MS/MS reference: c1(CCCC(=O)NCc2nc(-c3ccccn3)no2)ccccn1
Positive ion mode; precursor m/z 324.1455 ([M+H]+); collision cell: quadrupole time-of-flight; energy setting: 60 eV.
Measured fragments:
78.034:100 92.050:394 105.045:31 118.065:39 120.081:999
CCS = 167.7
